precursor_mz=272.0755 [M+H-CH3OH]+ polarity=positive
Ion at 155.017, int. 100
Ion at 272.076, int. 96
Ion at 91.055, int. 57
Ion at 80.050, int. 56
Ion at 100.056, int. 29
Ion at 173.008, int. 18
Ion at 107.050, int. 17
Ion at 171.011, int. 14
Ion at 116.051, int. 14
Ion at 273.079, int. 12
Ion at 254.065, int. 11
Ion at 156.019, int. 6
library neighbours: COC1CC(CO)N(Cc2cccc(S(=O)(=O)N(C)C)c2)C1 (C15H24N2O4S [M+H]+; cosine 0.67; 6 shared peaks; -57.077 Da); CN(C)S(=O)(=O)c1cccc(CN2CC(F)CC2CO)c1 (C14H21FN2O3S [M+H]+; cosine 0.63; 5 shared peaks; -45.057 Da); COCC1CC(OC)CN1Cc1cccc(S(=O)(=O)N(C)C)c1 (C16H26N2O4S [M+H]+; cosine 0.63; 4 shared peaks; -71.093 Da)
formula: C13H18FNO4S
fragments: 155.017 C7H7O2S+, 107.050 C7H7O+, 100.056 C5H7FN+, 91.055 C7H7+, 80.050 C5H6N+
diagnostic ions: 91.055 = benzyl/tropylium
groups: alcohol; methoxy; sulfonamide; benzene ring; pyrrolidine
smiles: COCc1cccc(S(=O)(=O)N2CC(F)CC2CO)c1
instrument: Bruker timsTOF Pro 2
collision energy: 20 eV
ccs: 154.1
